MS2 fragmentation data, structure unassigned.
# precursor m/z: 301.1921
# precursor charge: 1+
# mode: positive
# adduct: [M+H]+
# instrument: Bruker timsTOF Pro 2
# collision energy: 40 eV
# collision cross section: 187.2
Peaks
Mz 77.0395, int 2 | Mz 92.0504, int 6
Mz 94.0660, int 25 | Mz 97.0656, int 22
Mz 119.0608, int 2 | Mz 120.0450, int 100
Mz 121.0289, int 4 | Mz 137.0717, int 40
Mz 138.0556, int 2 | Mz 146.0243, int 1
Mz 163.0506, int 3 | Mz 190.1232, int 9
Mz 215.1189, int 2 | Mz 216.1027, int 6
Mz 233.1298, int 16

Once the [M+H]+ adduct is accounted for, M = 301.1921 - 1.0073 = 300.1848 Da.
Filtering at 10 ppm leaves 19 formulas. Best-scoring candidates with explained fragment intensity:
C15H25FN2O3 -0.3 ppm, 40%
C18H24N2O2 +3.5 ppm, 100%
C13H25ClN6 +6.3 ppm, 88%
C15H28N2O2S -7.7 ppm, 40%
C11H21FN8O +8.6 ppm, 87%
m/z 97.0656 fits C18H24N2O2 (as C6H9O+) and rules out C13H25ClN6.
With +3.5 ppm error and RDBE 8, C18H24N2O2 fits the fragments better than the alternatives.
Going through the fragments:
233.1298 C13H17N2O2+, loss of C5H8
216.1027 C13H14NO2+, loss of C5H11N
190.1232 C12H16NO+, loss of C6H9NO
137.0717 C7H9N2O+, loss of C11H16O
120.0450 C7H6NO+, loss of C11H19NO
97.0656 C6H9O+, loss of C12H16N2O
94.0660 C6H8N+, loss of C12H17NO2
92.0504 C6H6N+, loss of C12H19NO2
Final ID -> c1cc(NC(=O)C2CC2(C)C)ccc1C(=O)NC1CCCC1 | C18H24N2O2
